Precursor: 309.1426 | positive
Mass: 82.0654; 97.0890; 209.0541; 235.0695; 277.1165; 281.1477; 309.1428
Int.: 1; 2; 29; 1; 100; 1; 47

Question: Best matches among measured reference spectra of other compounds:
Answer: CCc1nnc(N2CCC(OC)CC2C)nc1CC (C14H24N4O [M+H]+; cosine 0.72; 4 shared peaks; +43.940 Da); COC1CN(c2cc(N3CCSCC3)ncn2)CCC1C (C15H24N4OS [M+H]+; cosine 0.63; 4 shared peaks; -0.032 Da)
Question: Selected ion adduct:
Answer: [M+H]+
Question: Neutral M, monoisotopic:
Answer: 308.1348
Question: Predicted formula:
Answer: C13H19F3N2O3
Question: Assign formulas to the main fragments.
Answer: 277.1165 C12H16F3N2O2+; 209.0541 C7H8F3N2O2+
Question: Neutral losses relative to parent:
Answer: CH4O (methanol) to 277.1165
Question: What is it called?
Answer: 3-(3-methoxy-4-methylpiperidin-1-yl)-1-(2,2,2-trifluoroethyl)pyrrolidine-2,5-dione
Question: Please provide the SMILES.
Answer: COC1CN(C2CC(=O)N(CC(F)(F)F)C2=O)CCC1C
Question: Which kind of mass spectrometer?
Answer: Bruker timsTOF Pro 2
Question: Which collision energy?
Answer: 20 eV
Question: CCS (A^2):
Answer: 163.5
